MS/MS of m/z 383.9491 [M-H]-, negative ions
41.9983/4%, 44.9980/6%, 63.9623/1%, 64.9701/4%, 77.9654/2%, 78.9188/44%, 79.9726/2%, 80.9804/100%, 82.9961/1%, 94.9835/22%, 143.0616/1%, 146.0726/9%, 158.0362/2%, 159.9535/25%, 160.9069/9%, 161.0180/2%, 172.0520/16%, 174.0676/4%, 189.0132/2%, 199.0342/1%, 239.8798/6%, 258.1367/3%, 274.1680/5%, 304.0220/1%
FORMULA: C13H12BrN3O2S2
NAME: 5-BROMO-N-(2-{1H-PYRROLO[2,3-B]PYRIDIN-3-YL}ETHYL)THIOPHENE-2-SULFONAMIDE
SMILES: O=S(=O)(NCCc1c[nH]c2ncccc12)c1ccc(Br)s1
INSTRUMENT: Orbitrap ID-X
COLLISION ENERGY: NCE 60%
